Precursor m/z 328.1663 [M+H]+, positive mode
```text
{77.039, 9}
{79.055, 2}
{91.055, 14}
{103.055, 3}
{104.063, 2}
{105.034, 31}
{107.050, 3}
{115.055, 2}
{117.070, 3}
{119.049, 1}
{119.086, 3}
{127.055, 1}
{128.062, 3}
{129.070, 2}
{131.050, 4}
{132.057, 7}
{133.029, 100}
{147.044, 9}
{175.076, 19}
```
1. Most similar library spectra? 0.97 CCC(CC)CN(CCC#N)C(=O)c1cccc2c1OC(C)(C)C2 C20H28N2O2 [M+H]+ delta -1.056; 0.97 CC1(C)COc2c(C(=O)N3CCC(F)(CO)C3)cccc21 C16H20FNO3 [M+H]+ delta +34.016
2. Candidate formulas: C10H23ClFN7O2 (+1.4 ppm), C18H21N3O3 (+2.2 ppm), C13H27FNO5P (-6.3 ppm), C11H26N3O6P (+9.5 ppm); 36 CHNOPSFCl formulas within 10 ppm
3. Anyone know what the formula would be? C18H21N3O3
4. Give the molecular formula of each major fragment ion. 175.076 C11H11O2+, 133.029 C8H5O2+, 105.034 C7H5O+
5. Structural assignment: Cc1nc(C2CCCN2C(=O)c2cccc3c2OC(C)C3C)no1
6. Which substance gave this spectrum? 3-[1-(2,3-dimethyl-2,3-dihydro-1-benzofuran-7-carbonyl)pyrrolidin-2-yl]-5-methyl-1,2,4-oxadiazole
7. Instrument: Bruker timsTOF Pro 2
8. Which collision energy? 60 eV
9. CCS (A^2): 175.0
